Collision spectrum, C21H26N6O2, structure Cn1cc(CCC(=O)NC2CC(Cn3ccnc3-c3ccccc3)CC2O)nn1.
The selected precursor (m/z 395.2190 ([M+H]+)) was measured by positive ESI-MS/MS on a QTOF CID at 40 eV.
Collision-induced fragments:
mz,intensity,formula
110.061,23,C6H8NO+
137.083,34,C6H9N4+
138.068,100,C6H8N3O+
145.077,98,C9H9N2+
157.077,11,C10H9N2+
185.108,12,C12H13N2+
223.133,14,
241.135,15,C15H17N2O+
